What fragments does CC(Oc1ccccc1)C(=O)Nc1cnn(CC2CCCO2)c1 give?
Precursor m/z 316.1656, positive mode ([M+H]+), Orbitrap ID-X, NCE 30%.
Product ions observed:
      mass         RA
---------------------
  223.1314        100
  316.1652         89
  194.1286         84
   85.0646         64
  121.0646         46
  168.1130         42
   43.0178         30
  222.1237         30
   67.0541         26
  167.1053         22
   71.0490         15
  232.1080         13
   57.0698         12
  138.0661         10
  152.0816         10
   84.0555          8
  110.0711          7
  150.0659          4
  194.0927          4
  139.0739          3
